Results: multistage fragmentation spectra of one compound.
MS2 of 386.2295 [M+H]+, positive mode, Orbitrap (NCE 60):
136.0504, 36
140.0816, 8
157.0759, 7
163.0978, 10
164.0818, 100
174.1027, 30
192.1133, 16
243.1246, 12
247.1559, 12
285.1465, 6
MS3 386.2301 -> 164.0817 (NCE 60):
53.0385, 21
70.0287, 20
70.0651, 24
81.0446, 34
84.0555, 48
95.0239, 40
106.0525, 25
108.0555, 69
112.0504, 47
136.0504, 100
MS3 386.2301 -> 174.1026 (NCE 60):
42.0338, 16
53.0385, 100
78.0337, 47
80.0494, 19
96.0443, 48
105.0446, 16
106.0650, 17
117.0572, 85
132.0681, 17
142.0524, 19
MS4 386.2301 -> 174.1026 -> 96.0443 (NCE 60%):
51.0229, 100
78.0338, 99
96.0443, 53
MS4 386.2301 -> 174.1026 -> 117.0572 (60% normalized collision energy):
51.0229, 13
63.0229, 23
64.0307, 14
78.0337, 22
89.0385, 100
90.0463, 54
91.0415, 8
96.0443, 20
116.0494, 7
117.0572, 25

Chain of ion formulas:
C19H28N7O2+ -(C11H18N4O)-> C8H10N3O+
C19H28N7O2+ -(C9H16N4O2)-> C10H12N3+
Formula: C19H27N7O2
Smiles: c1(N2CCC(Nc3nccc(OCC)n3)C2)nc(C(=O)N(C)C)nc(C)c1C
